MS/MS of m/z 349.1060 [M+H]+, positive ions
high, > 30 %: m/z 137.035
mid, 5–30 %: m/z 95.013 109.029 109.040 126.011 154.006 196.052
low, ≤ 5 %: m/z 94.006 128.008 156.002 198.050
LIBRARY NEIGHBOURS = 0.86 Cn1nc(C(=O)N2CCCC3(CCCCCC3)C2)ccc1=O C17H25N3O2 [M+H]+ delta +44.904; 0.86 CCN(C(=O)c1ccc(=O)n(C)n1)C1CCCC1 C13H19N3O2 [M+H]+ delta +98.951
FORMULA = C16H17ClN4O3
FRAGMENTS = 196.052 C10H11ClNO+, 154.006 C7H5ClNO+, 137.035 C6H5N2O2+, 126.011 C6H5ClN+, 109.040 C5H5N2O+, 95.013 C5H3O2+
RDBE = 10
SMILES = Cn1nc(C(=O)NCCCC(=O)Nc2ccc(Cl)cc2)ccc1=O
NAME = N-(4-chlorophenyl)-4-[(1-methyl-6-oxo-1,6-dihydropyridazin-3-yl)formamido]butanamide
INSTRUMENT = Bruker timsTOF Pro 2
COLLISION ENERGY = 40 eV
CCS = 189.9
